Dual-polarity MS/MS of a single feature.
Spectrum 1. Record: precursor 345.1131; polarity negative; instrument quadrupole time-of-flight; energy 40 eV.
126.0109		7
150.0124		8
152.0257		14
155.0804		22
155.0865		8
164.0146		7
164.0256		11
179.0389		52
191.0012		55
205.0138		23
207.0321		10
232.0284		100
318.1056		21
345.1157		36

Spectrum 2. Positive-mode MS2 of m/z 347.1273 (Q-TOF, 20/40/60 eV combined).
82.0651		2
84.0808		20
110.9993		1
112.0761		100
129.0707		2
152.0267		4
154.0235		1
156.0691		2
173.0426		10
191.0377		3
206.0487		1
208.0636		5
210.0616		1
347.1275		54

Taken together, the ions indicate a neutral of 346.1204 from 345.1131 as [M-H]-, 346.1200 from 347.1273 as [M+H]+.
- MolecularFormula: C17H19ClN4O2
- Give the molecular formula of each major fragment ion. from the [M-H]- precursor, 232.0284 C11H7ClN3O-; 179.0389 C9H8ClN2-; 152.0257 C9H2N3-
- What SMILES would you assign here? Cc1c(NC(=O)C2CCCC(=O)N2C)cnn1-c1ccc(Cl)cc1
